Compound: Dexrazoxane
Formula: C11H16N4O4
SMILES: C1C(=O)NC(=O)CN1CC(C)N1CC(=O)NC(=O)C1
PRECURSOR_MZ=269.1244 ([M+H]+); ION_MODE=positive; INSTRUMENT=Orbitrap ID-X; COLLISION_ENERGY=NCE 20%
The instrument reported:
155.0816 | 1000
127.0865 | 108
70.0649 | 83
99.0915 | 59
44.0494 | 40
